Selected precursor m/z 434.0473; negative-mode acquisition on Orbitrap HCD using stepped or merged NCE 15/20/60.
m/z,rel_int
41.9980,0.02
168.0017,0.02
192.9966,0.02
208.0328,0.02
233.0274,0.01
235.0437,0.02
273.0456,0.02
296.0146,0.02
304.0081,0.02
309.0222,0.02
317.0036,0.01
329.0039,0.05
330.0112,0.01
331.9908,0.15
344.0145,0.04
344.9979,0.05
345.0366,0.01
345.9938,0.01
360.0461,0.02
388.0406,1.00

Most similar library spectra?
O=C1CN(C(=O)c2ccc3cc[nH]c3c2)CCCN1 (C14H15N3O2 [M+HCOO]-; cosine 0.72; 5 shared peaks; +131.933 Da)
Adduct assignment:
[M+HCOO]-
Write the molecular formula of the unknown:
C19H14Cl2FN3O
Any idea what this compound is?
Cipargamin
Molecular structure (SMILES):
CC1Cc2c([nH]c3cc(Cl)c(F)cc23)C2(N1)C(=O)Nc1ccc(Cl)cc12
